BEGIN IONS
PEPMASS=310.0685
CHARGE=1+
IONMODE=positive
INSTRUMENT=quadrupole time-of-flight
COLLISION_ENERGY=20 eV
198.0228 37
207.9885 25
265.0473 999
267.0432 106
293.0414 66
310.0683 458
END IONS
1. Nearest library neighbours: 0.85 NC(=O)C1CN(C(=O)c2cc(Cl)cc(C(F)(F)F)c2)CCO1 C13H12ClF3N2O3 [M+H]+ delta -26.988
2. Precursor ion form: [M+H]+
3. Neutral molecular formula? C13H15N3O2S2
4. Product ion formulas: 293.0414 C13H13N2O2S2+, 265.0473 C12H13N2OS2+
5. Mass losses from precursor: H3N (ammonia) to 293.0414, CH3NO (formamide (or NH3 + CO)) to 265.0473
6. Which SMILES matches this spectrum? Cc1nc(-c2ccsc2)sc1C(=O)NC(C)(C)C(N)=O
